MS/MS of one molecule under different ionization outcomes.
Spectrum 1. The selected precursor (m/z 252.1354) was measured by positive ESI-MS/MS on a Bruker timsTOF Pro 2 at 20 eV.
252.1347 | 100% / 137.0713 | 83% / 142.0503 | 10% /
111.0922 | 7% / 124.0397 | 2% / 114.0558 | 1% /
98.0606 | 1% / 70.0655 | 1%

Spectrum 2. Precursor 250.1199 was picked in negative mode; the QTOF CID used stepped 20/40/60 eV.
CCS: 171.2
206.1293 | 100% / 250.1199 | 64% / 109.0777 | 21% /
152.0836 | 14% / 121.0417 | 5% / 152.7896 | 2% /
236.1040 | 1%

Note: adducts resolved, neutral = 251.1281 from 252.1354 as [M+H]+; 251.1272 from 250.1199 as [M-H]-.
Question: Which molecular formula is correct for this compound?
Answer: C12H17N3O3
Question: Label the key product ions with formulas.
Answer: from the [M-H]- precursor, 206.1293 C11H16N3O-; 152.0836 C7H10N3O-; 121.0417 C6H5N2O-; 109.0777 C6H9N2-
Question: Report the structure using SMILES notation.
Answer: Cc1nn(C)c(C)c1C(=O)N1CCC(C(=O)O)C1
Question: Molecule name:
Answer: 1-(1,3,5-trimethyl-1H-pyrazole-4-carbonyl)pyrrolidine-3-carboxylic acid
